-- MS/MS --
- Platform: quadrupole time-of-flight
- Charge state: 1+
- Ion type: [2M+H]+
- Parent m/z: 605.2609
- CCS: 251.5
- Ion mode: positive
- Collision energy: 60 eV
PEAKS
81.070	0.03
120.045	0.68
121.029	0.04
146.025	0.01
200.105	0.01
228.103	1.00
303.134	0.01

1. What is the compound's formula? C16H18N2O4
2. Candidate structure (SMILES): O=C(O)CNC(=O)c1ccc(NC(=O)C2CC3(CC3)C2)cc1
3. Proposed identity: 2-[(4-{spiro[2.3]hexane-5-amido}phenyl)formamido]acetic acid
